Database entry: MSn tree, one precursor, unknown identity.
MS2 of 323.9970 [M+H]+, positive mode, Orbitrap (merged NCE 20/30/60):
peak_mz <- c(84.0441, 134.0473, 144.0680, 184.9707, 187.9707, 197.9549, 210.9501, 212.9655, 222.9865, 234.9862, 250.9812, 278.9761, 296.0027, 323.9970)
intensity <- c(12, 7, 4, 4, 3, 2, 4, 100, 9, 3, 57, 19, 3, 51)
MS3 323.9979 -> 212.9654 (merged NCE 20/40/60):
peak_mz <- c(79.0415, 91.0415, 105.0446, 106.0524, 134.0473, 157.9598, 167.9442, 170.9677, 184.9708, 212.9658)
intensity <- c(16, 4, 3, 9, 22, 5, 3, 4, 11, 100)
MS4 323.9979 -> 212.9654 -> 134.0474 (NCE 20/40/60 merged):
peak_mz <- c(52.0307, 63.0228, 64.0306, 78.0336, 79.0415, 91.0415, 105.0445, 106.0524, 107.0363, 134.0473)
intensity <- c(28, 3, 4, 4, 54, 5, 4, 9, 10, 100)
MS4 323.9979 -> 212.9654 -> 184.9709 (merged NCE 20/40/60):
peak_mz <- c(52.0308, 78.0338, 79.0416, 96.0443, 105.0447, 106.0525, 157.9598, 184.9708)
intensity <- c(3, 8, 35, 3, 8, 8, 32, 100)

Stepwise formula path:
C12H11BrN3O3+ -(C5H5NO2)-> C7H6BrN2O+ -(Br)-> C7H6N2O+
C12H11BrN3O3+ -(C5H5NO2)-> C7H6BrN2O+ -(CO)-> C6H6BrN2+
Formula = C12H10BrN3O3
Smiles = O=C1CCC(N2Cc3cc(Br)cnc3C2=O)C(=O)N1
